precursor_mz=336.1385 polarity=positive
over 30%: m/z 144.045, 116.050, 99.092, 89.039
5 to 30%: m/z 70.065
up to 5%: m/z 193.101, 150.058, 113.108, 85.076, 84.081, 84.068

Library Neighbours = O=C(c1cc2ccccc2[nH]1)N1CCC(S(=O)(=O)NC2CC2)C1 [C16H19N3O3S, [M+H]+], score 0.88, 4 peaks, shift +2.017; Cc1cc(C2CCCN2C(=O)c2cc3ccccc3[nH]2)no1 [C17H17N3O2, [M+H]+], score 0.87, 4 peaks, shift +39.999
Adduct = [M+H]+
Formula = C16H21N3O3S
Smiles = CS(=O)(=O)CCN1CCN(C(=O)c2cc3ccccc3[nH]2)CC1
Instrument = Bruker timsTOF Pro 2
Collision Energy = 60 eV
Ccs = 185.2
